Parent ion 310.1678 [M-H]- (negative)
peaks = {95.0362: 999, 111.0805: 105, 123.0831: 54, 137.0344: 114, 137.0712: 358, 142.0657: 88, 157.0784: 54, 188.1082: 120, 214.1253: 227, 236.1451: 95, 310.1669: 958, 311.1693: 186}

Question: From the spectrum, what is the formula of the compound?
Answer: C17H21N5O
Question: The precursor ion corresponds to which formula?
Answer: C17H20N5O-
Question: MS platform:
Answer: Bruker timsTOF Pro 2
Question: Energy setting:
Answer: 40 eV
Question: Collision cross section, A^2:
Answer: 179.4
